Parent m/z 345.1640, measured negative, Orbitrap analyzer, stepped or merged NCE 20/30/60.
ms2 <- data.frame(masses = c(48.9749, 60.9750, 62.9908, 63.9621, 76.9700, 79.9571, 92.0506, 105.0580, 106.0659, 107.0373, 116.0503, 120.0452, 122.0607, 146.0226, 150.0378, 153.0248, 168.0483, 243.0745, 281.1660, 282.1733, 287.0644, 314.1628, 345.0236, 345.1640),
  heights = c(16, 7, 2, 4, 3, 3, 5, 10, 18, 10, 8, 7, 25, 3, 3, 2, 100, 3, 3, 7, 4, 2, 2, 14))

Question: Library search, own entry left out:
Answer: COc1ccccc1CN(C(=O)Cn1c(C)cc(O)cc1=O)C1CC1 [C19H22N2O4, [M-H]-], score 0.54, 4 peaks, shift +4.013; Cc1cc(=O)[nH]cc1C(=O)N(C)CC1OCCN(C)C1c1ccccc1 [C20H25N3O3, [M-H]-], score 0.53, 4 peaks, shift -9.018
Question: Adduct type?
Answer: [M-H]-
Question: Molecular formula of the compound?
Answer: C19H26N2O2S
Question: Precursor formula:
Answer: C19H25N2O2S-
Question: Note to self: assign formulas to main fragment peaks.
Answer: 168.0483 C8H10NOS-; 122.0607 C7H8NO-; 106.0659 C7H8N-; 105.0580 C7H7N-; 48.9749 HOS-
Question: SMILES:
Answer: C[S+]([O-])Cc1ccccc1NC(=O)NC1CC2CC1C1CCCC21
